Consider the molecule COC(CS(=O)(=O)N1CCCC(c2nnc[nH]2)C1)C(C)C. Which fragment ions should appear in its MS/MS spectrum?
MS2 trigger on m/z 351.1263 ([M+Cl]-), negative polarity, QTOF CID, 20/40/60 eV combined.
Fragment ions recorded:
minor (up to 5%): 82.0412 [C3H4N3-]
intermediate (5 to 30%): 315.1503 [C13H23N4O3S-]
dominant (over 30%): 151.0989 [C7H11N4-], 283.1249
